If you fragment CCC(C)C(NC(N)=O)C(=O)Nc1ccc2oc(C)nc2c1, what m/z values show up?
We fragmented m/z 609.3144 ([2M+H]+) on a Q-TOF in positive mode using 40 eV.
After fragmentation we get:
(86.0985,9),(129.1024,46) <C6H13N2O+>,(149.0725,100) <C8H9N2O+>,(157.0985,12) <C7H13N2O2+>,(157.1010,2),(262.1548,13) <C14H20N3O2+>
